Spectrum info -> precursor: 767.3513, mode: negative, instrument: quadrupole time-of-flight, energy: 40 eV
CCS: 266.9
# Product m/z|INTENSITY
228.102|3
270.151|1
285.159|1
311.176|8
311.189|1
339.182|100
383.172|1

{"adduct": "[2M-H]-", "formula": "C20H24N4O4", "groups": "carboxylic acid; amide; benzene ring; piperidine", "smiles": "O=C(O)c1cn(C2CCCN(C(=O)c3ccc(C4CCOCC4)cc3)C2)nn1", "name": "1-{1-[4-(oxan-4-yl)benzoyl]piperidin-3-yl}-1H-1,2,3-triazole-4-carboxylic acid"}
